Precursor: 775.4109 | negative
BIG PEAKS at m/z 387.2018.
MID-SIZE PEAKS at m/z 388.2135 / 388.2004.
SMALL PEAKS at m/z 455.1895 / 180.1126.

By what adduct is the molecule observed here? [2M-H]-
Proposed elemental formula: C18H27F3N4O2
Q: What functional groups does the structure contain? urea; trifluoromethyl
Any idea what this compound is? 1-(1-cyclohexyl-2,2,2-trifluoroethyl)-3-[(5,6-diethyl-3-oxo-2,3-dihydropyridazin-4-yl)methyl]urea
Please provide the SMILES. CCc1n[nH]c(=O)c(CNC(=O)NC(C2CCCCC2)C(F)(F)F)c1CC
Instrument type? Bruker timsTOF Pro 2
Energy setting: 20 eV
CCS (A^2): 261.1
